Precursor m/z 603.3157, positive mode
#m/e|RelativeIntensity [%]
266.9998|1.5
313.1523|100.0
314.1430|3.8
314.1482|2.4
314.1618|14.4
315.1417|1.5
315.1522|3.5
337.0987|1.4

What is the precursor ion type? [2M+Na]+
Write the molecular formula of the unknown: C16H22N2O3
Annotated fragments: 313.1523 C16H22N2NaO3+
Which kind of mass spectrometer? Bruker timsTOF Pro 2
Which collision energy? 40 eV
CCS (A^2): 243.6
